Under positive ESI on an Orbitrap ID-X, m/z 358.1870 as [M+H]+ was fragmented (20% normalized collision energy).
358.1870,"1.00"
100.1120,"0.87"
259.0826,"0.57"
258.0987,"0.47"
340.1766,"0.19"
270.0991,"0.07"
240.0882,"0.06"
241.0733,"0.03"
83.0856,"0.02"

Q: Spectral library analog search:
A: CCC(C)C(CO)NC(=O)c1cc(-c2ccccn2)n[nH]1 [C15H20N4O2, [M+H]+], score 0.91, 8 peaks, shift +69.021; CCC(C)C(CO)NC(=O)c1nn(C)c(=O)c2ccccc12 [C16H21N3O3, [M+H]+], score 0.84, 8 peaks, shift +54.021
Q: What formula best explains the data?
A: C18H23N5O3
Q: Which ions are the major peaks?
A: 340.1766 C18H22N5O2+, 258.0987 C12H12N5O2+, 100.1120 C6H14N+
Q: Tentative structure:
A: CC(C)(C)C(CO)NC(=O)c1nn(-c2c[n+]([O-])ccn2)c2c1CC1CC21
Q: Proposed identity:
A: Olorinab
